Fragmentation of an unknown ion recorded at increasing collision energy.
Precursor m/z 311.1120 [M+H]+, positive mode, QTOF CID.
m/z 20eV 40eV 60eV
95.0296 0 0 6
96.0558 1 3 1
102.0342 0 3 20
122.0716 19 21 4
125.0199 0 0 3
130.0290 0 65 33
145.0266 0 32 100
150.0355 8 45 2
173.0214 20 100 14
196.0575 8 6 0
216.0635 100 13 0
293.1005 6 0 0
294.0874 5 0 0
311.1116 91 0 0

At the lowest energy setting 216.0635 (C10H9F3NO+) is the base peak; at the highest, 145.0266 (C7H4F3+) is.
{"fragments": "216.0635 C10H9F3NO+, 173.0214 C8H4F3O+, 150.0355 C8H5FNO+, 145.0266 C7H4F3+, 130.0290 C8H4NO+, 122.0716 C6H8N3+, 102.0342 C7H4N+", "formula": "C14H13F3N4O", "smiles": "O=C(NCCNc1cnccn1)c1ccccc1C(F)(F)F", "name": "N-{2-[(pyrazin-2-yl)amino]ethyl}-2-(trifluoromethyl)benzamide"}
